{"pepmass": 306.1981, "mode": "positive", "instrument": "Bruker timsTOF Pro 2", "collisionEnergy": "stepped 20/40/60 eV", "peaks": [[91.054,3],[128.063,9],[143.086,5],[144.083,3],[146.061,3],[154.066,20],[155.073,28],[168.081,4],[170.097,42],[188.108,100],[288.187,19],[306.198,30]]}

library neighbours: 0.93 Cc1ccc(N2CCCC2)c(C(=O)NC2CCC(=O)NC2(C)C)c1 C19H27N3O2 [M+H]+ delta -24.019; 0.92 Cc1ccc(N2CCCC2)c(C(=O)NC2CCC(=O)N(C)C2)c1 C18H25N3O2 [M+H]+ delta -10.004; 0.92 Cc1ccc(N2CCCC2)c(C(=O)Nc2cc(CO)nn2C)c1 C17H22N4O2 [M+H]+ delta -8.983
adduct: [M+H]+
formula: C17H24FN3O
smiles: FC1CNC(CNC(=O)c2cc(C)ccc2N2CCCC2)C1
